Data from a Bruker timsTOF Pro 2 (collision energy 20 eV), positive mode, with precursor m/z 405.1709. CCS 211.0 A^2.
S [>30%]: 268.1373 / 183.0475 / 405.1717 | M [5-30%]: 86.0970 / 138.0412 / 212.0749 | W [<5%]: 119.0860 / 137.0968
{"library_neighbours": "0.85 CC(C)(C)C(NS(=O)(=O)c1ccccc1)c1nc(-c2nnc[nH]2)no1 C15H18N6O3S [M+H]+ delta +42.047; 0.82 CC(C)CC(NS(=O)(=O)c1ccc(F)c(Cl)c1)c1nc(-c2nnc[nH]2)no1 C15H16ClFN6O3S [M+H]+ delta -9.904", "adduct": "[M+H]+", "candidate_formulas": "C18H24N6O3S (+1.4 ppm), C17H34ClFO3S2 (+3.5 ppm), C17H31F3O3S2 (-7.5 ppm), C23H23F3O3 (+9.1 ppm); 142 CHNOPSFCl formulas within 10 ppm", "formula": "C18H24N6O3S", "smiles": "c1cc(S(=O)(=O)NC(CC(C)C)c2nc(-c3nnc[nH]3)no2)ccc1C(C)C", "name": "N-{3-methyl-1-[3-(4H-1,2,4-triazol-3-yl)-1,2,4-oxadiazol-5-yl]butyl}-4-(propan-2-yl)benzene-1-sulfonamide"}
